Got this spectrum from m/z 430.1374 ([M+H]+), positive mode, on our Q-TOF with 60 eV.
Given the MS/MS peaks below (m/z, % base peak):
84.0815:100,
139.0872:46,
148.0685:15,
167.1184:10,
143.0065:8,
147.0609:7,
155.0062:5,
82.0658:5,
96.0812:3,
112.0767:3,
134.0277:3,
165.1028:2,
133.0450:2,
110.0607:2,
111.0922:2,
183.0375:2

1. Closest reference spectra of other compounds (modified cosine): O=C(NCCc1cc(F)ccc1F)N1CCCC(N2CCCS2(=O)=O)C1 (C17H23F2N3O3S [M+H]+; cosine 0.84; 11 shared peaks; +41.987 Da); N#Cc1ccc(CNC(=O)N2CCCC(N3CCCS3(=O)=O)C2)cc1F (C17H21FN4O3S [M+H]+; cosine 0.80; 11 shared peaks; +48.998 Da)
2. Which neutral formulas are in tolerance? C13H21F2N5O9 (-1.4 ppm), C19H25ClFN3O3S (+2.8 ppm), C17H27ClF3N3S2 (+3.3 ppm), C14H26Cl2FN7OS (+4.8 ppm); 212 CHNOPSFCl formulas within 10 ppm
3. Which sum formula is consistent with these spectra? C19H25ClFN3O3S
4. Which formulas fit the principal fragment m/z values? 167.1184 C9H15N2O+; 148.0685 C10H9F+; 84.0815 C5H10N+
5. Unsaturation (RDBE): 8
6. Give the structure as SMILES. O=C(NCC1(c2ccc(F)cc2Cl)CC1)N1CCCC(N2CCCS2(=O)=O)C1
